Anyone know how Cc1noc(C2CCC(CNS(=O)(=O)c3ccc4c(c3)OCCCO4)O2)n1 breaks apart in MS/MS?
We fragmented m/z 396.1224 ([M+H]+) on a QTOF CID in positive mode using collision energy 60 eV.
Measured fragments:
+++ >30%: 107.0136 [C6H3O2+]	149.0602 [C9H9O2+]
++ 5-30%: 77.0398 [C6H5+]	79.0191 [C5H3O+]	91.0553 [C7H7+]	93.0341 [C6H5O+]	93.0703 [C7H9+]	121.0295 [C7H5O2+]
+ <5%: 79.0555 [C6H7+]	103.0553 [C8H7+]	137.0250	177.0670
Collision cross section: 187.3
